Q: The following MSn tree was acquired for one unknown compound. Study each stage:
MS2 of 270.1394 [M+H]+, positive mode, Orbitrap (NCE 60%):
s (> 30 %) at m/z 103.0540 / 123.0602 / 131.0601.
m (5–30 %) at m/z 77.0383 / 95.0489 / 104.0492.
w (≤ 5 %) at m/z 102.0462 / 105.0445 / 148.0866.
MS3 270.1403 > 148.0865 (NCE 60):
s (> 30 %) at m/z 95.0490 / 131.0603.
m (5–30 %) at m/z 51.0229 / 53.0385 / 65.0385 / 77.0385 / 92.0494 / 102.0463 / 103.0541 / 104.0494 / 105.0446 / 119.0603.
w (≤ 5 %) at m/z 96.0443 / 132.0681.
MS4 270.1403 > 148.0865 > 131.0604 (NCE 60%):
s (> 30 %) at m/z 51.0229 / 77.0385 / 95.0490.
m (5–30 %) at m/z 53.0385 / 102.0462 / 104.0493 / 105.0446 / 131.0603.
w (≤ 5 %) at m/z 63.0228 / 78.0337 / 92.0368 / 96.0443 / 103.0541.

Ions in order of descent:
C16H17FN3+ -(C8H7F)-> C8H10N3+ -(H3N)-> C8H7N2+
1. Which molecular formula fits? C16H16FN3
2. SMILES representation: CC(NCc1ccc2cn[nH]c2c1)c1ccccc1F
